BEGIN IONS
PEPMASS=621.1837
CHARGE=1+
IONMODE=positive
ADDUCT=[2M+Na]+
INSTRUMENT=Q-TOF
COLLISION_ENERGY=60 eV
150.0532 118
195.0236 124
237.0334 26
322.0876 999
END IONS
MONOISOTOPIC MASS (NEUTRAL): 299.0969
Anyone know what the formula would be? C14H15F2NO4
Assign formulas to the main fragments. 150.0532 C6H9NNaO2+
Give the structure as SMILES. O=C(O)CC1COCCN1C(=O)Cc1c(F)cccc1F
